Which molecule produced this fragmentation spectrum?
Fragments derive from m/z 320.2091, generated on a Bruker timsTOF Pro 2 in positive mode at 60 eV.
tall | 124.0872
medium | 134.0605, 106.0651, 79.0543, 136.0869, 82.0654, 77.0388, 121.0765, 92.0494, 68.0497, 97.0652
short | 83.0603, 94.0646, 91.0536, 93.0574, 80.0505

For [M+H]+ the neutral molecule weighs 320.2091 - 1.0073 = 319.2018.
With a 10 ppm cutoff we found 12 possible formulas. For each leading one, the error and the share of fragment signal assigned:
C16H25N5O2 +3.1 ppm, 100%
C11H23F2N9 -8.2 ppm, 100%
C21H25N3 -9.5 ppm, 89%
Fragment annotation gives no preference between C16H25N5O2 and C11H23F2N9; C16H25N5O2 is the formula (+3.1 ppm, RDBE 7).
Can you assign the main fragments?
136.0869 C7H10N3+, loss of C9H16N2O2
134.0605 C8H8NO+, loss of C8H18N4O
124.0872 C6H10N3+, loss of C10H16N2O2
106.0651 C7H8N+, loss of C9H18N4O2
82.0654 C5H8N+, loss of C11H18N4O2
79.0543 C6H7+, loss of C10H19N5O2
77.0388 C6H5+, loss of C10H21N5O2
For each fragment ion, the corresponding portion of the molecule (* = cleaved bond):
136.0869 *Cc1nnc(C2CC2)n1C
124.0872 *c1nnc(C2CC2)n1C
Note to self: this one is CN(Cc1nnc(C2CC2)n1C)C(=O)C12CNCC1CCOC2, C16H25N5O2.
